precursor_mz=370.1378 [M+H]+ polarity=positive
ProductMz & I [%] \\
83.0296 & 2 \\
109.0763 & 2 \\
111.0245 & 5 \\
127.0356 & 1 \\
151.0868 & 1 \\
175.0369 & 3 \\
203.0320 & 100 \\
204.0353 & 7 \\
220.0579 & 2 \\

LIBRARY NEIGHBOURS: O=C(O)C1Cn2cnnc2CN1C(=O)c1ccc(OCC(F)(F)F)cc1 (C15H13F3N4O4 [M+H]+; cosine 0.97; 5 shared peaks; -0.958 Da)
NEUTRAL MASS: 369.1300
FORMULA: C17H18F3N3O3
FRAGMENTS: 203.0320 C9H6F3O2+, 175.0369 C8H6F3O+
SMILES: Cc1nc(C2(NC(=O)c3ccc(OCC(F)(F)F)cc3)CCCC2)no1
NAME: N-[1-(5-methyl-1,2,4-oxadiazol-3-yl)cyclopentyl]-4-(2,2,2-trifluoroethoxy)benzamide
INSTRUMENT: Bruker timsTOF Pro 2
COLLISION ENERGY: 40 eV
CCS: 187.1
